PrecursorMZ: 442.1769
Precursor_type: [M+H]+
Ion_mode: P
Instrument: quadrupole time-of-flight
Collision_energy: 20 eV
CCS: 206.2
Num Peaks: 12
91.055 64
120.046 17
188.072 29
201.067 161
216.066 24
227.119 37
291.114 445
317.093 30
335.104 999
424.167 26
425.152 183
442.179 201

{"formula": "C26H23N3O4", "neutral_losses": "H3N (ammonia) to 425.152", "smiles": "COc1cccc(NC(=O)C23CCC(=O)N2c2ccccc2C(=O)N3Cc2ccccc2)c1"}
